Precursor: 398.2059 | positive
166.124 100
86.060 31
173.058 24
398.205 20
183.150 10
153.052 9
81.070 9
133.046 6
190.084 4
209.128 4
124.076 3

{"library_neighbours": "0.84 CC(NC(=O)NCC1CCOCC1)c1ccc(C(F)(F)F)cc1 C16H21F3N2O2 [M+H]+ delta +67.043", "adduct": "[M+H]+", "formula": "C20H26F3N3O2", "fragments": "183.150 C10H19N2O+, 173.058 C9H8F3+, 86.060 C4H8NO+", "smiles": "O=C(NCc1ccccc1CC(F)(F)F)NC1CCCC(N2CCCC2=O)C1", "instrument": "Bruker timsTOF Pro 2", "collision_energy": "stepped 20/40/60 eV", "ccs": "190.5"}
